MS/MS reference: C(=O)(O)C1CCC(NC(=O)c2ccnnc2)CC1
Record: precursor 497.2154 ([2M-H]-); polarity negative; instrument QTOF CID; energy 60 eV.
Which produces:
79.030(33) (C4H3N2-)
123.019(2)
124.077(8) (C7H10NO-)
168.068(57) (C8H10NO3-)
204.115(4) (C11H14N3O-)
248.105(100) (C12H14N3O3-)
CCS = 217.7
